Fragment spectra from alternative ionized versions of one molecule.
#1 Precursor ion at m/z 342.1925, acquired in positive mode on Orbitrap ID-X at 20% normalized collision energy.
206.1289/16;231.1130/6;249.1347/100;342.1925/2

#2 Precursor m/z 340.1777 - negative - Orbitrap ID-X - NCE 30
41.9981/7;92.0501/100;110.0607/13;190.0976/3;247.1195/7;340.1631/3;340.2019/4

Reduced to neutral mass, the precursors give 341.1852 from 342.1925 as [M+H]+; 341.1850 from 340.1777 as [M-H]-.
Formula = C18H23N5O2
Fragments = from the [M-H]- precursor, 247.1195 C12H15N4O2-; 110.0607 C6H8NO-; 92.0501 C6H6N-; 41.9981 CNO-
Smiles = C1(C(=O)N(C)c2cnn(C)c2)CCCN(C(=O)Nc2ccccc2)C1
